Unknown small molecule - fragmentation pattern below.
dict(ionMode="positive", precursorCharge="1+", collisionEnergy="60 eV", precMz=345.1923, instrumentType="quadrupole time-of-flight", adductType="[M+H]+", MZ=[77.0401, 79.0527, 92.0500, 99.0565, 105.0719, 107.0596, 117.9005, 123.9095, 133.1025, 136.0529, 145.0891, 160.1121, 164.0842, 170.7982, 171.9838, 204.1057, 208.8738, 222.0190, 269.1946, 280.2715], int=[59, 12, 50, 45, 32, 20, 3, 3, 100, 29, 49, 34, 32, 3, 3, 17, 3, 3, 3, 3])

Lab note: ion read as [M+H]+, so M = 345.1923 - 1.0073 = 344.1850 Da.
10 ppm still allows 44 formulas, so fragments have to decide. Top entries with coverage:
C18H24N4O3 +0.5 ppm, 93%
C11H24N10OS -1.5 ppm, 89%
C15H25FN4O4 -2.8 ppm, 93%
C16H29N2O4P -4.3 ppm, 90%
Parsimony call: C18H24N4O3 (+0.5 ppm, RDBE 9) beats C15H25FN4O4, which covers the fragments equally but needs more heteroatom kinds.
Assigned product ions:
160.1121 C11H14N+, loss of C7H11N3O3
145.0891 C10H11N+, loss of C8H14N3O3
136.0529 C6H6N3O+, loss of C12H19NO2
99.0565 C4H7N2O+, loss of C14H18N2O2
92.0500 C6H6N+, loss of C12H19N3O3
77.0401 C6H5+, loss of C12H20N4O3; phenyl
Which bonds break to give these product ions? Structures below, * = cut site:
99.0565 *c1nc(CC)no1
92.0500 *Nc1ccccc1*
77.0401 *c1ccccc1*
Thus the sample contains 2-(2,2-dimethylpropanamido)-N-[(3-ethyl-1,2,4-oxadiazol-5-yl)methyl]-N-methylbenzamide (C18H24N4O3), drawn as CCc1noc(CN(C)C(=O)c2ccccc2NC(=O)C(C)(C)C)n1.
